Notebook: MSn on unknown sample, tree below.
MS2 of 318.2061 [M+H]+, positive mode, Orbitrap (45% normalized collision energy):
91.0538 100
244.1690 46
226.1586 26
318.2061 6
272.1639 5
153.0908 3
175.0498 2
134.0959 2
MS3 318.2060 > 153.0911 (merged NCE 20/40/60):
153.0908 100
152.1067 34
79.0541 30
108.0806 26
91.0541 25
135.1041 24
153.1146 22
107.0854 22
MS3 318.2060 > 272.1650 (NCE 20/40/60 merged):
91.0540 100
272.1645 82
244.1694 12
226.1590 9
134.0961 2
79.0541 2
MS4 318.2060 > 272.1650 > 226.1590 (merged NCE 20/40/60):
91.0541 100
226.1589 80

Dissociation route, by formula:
C19H28NO3+ -(C10H15NO)-> C9H13O2+
C19H28NO3+ -(C2H6O)-> C17H22NO2+ -(CH2O2)-> C16H20N+
Q: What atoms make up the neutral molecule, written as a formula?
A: C19H27NO3
Q: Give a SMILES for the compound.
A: C(C)OC(=O)C12CCC(O)CC1CCN(Cc1ccccc1)C2
